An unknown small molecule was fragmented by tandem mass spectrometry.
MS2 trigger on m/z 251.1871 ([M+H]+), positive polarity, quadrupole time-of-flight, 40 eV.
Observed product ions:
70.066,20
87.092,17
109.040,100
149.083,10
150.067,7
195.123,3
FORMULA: C13H22N4O
SMILES: NC1CCN(C(=O)c2cc(C)n(C(C)(C)C)n2)C1
